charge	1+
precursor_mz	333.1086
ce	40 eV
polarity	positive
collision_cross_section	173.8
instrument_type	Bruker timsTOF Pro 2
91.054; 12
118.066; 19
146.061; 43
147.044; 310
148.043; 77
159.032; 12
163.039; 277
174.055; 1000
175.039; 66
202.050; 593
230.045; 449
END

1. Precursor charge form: [M+H]+
2. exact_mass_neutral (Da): 332.1008
3. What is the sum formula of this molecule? C16H16N2O6
4. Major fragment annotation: 230.045 C12H8NO4+, 202.050 C11H8NO3+, 174.055 C10H8NO2+
5. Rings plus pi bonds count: 10
6. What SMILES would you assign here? CN(CCC(=O)O)C(=O)c1ncoc1-c1ccc2c(c1)OCCO2
